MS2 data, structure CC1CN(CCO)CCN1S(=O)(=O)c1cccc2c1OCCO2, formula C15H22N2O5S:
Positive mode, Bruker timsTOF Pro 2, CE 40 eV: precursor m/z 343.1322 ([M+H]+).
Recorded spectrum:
strong (>30%): 88.076 113.108
medium (5-30%): 82.066 97.089 98.084 100.076 107.013 111.092 126.116 135.045 143.119 199.007
CCS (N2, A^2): 177.2
